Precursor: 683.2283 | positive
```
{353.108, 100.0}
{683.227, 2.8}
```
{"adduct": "[2M+Na]+", "formula": "C15H17F3N2O3", "rdbe": "7", "instrument": "Bruker timsTOF Pro 2", "collision_energy": "20/40/60 eV combined", "ccs": "252.8"}
